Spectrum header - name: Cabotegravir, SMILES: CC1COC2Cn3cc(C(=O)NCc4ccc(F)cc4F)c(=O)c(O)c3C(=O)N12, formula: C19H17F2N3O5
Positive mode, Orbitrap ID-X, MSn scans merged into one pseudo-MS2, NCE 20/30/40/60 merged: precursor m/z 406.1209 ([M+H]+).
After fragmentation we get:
# DOMINANT (30-100%)
281.0766 127.0351
# INTERMEDIATE (5-30%)
406.1202 263.0659 253.0816 235.0712 154.0133 136.0028 107.0290 101.0196 100.0756 81.0134 58.0650 57.0134
# MINOR (0-5%)
219.0763 177.0294 77.0196 63.0228 53.0021 51.0040
